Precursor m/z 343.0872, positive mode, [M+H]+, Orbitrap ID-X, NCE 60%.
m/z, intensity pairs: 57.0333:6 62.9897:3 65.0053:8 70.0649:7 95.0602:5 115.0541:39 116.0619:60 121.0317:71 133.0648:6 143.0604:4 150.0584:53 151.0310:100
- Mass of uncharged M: 342.0805
- Proposed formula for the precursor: C15H20ClN2O3S+
- Name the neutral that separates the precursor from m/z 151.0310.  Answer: C6H12N2O3S
- Proposed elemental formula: C15H19ClN2O3S
- Degree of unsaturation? 7
- Structure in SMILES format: C1(NC(=O)N2CCCS(=O)(=O)CC2)CCc2c(Cl)cccc21
